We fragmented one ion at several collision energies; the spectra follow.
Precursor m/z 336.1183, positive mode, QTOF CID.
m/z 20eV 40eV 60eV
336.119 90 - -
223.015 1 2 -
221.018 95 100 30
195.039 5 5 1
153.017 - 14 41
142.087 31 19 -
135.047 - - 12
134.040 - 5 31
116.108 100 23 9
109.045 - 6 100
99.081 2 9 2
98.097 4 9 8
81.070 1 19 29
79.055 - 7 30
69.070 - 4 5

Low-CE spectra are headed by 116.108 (C6H14NO+); high-CE spectra are headed by 109.045 (C7H6F+).
- Identify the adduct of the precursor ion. [M+H]+
- Annotate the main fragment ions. 221.018 C10H6FN2OS+, 142.087 C7H12NO2+, 116.108 C6H14NO+, 109.045 C7H6F+, 81.070 C6H9+, 79.055 C6H7+
- Predicted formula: C16H18FN3O2S
- Give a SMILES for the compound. O=C(Nc1ncc(-c2ccccc2F)s1)N1CCC(CO)CC1
- Name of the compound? N-[5-(2-fluorophenyl)-1,3-thiazol-2-yl]-4-(hydroxymethyl)piperidine-1-carboxamide
